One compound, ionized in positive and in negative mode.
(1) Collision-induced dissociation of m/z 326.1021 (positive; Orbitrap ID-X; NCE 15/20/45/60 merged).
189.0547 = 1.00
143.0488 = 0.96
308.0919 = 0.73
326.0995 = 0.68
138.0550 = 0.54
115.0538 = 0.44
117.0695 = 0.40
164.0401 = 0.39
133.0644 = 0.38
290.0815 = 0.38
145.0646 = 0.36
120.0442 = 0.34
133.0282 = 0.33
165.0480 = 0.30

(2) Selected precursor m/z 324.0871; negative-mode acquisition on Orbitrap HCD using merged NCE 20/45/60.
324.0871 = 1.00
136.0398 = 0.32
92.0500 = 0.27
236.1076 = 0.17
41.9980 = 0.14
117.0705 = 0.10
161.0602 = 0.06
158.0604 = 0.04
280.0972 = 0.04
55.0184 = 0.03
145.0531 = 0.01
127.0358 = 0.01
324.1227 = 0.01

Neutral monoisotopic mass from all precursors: 325.0948 from 326.1021 as [M+H]+; 325.0944 from 324.0871 as [M-H]-.
1. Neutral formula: C18H15NO5
2. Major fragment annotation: from the [M-H]- precursor, 236.1076 C16H14NO-, 136.0398 C7H6NO2-, 117.0705 C9H9-, 92.0500 C6H6N-, 41.9980 CNO-
3. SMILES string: CC1(C(=O)Nc2ccccc2C(=O)O)Cc2ccccc2C(=O)O1
